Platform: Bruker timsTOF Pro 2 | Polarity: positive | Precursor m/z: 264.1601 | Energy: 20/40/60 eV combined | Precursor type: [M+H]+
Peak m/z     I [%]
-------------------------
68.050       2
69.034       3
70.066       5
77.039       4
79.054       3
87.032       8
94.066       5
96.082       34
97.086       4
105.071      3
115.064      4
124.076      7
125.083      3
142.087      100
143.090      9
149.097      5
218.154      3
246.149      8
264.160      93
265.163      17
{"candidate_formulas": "C8H21N7OS (0.0 ppm), C15H21NO3 (+2.6 ppm), C13H23F2NS (+3.4 ppm), C13H18FN5 (-6.8 ppm); 8 CHNOPSFCl formulas within 10 ppm", "formula": "C15H21NO3", "diagnostic_ions": "77.039 = phenyl; 70.066 = pyrrolinium (proline/pyrrolidine immonium)", "rdbe": "6", "groups": "carboxylic acid; tertiary amine; benzene ring; pyrrolidine", "smiles": "Cc1ccc(C)c(OCCN2CCC(C(=O)O)C2)c1", "name": "1-[2-(2,5-dimethylphenoxy)ethyl]pyrrolidine-3-carboxylic acid"}
